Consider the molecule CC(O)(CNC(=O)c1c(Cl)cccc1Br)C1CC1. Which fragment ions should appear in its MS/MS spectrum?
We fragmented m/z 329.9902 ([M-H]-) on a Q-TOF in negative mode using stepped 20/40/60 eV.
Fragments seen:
78.919 | 100 <Br-> / 140.072 | 12 <C7H10NO2-> / 188.912 | 6 <C6H3BrCl->
Collision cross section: 163.5
